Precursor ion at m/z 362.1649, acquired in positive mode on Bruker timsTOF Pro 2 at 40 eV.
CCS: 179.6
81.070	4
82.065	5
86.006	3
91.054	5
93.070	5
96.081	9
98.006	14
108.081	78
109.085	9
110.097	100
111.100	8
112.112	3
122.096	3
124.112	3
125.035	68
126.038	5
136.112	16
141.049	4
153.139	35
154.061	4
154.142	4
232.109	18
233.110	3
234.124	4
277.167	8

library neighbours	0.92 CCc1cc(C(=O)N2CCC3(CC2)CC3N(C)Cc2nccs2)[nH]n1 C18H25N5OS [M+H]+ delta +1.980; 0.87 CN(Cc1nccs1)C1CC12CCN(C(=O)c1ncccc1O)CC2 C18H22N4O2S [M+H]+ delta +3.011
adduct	[M+H]+
neutral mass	361.1572
candidate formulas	C17H23N5O2S (+1.0 ppm), C15H30Cl2FNO3 (-2.9 ppm), C12H21F2N9S (-9.0 ppm); 66 CHNOPSFCl formulas within 10 ppm
formula	C17H23N5O2S
groups	amide; tertiary amine; piperidine; pyrazole; thiazole
name	3-methyl-5-(1-{methyl[(1,3-thiazol-2-yl)methyl]amino}-6-azaspiro[2.5]octane-6-carbonyl)-1H-pyrazol-4-ol
smiles	Cc1n[nH]c(C(=O)N2CCC3(CC2)CC3N(C)Cc2nccs2)c1O
